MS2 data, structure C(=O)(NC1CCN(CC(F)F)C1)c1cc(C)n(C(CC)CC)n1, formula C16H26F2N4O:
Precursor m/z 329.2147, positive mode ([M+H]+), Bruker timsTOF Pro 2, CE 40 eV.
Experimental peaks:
92.031 3
109.040 100
134.079 28
151.105 3
179.119 32
259.137 3
